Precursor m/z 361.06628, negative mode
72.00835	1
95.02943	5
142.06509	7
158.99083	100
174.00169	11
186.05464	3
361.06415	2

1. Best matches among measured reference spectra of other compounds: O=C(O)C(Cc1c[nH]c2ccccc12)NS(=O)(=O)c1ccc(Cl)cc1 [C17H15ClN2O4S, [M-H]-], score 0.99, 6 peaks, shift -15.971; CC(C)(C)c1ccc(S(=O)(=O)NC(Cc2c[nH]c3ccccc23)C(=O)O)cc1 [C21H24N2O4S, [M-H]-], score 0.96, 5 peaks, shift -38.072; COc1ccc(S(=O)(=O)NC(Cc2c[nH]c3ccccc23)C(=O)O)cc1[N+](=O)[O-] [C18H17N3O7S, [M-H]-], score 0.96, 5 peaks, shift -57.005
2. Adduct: [M-H]-
3. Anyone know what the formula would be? C17H15FN2O4S
4. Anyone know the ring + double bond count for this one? 11
5. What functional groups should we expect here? carboxylic acid; sulfonamide; benzene ring; indole; aryl fluoride
6. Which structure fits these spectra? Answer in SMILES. O=C(O)C(Cc1c[nH]c2ccccc12)NS(=O)(=O)c1ccc(F)cc1
7. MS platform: Orbitrap ID-X
8. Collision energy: NCE 30
